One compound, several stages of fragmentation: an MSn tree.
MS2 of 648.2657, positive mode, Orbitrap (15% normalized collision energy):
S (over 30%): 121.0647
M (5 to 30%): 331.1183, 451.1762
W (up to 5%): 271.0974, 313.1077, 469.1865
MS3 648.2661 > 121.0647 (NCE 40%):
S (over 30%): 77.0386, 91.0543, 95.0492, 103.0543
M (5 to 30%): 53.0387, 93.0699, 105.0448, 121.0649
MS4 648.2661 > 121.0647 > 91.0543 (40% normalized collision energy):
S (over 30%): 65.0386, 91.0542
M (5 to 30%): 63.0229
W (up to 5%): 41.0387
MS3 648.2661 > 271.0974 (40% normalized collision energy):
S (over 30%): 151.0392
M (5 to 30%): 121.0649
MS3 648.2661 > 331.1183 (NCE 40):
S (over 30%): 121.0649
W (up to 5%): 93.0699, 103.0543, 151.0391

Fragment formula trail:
C32H42NO13+ -(C24H33NO12)-> C8H9O+ -(CH2O)-> C7H7+
C32H42NO13+ -(C16H27NO9)-> C16H15O4+
C32H42NO13+ -(C14H23NO7)-> C18H19O6+
ADDUCT: [M+NH4]+
FORMULA: C32H38O13
NP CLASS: Terpenoids / Monoterpenoids
SMILES: C1(=CC)C(OC2OC(CO)C(O)C(O)C2O)OC=C(C(=O)OCCc2ccc(O)cc2)C1CC(=O)OCCc1ccc(O)cc1
REPORTED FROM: Fraxinus ornus, Fraxinus griffithii, among others
